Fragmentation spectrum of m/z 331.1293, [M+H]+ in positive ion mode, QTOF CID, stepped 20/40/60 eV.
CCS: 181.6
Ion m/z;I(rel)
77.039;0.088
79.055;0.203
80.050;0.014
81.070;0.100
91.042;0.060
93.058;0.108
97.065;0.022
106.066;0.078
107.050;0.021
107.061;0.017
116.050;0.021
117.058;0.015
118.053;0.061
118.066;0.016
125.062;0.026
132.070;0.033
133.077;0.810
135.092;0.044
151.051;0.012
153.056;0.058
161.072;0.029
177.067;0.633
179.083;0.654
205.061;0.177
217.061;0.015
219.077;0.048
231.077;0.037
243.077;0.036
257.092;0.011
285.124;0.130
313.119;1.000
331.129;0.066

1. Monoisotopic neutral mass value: 330.1216
2. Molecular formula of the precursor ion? C17H19N2O5+
3. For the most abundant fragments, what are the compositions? 313.119 C17H17N2O4+, 285.124 C16H17N2O3+, 205.061 C10H9N2O3+, 179.083 C9H11N2O2+, 177.067 C9H9N2O2+, 133.077 C8H9N2+, 93.058 C6H7N+, 79.055 C6H7+
4. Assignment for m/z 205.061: C10H9N2O3+
5. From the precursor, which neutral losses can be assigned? H2O (water) to 313.119, CH2O2 (formic acid (or H2O + CO)) to 285.124
6. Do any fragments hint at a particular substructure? 77.039 = phenyl
7. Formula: C17H18N2O5
8. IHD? 10
9. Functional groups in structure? carboxylic acid, amide, carbamate, benzene ring
10. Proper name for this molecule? 6-{[4-(2-oxo-1,3-oxazolidin-3-yl)phenyl]carbamoyl}cyclohex-3-ene-1-carboxylic acid
11. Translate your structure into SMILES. O=C(O)C1CC=CCC1C(=O)Nc1ccc(N2CCOC2=O)cc1
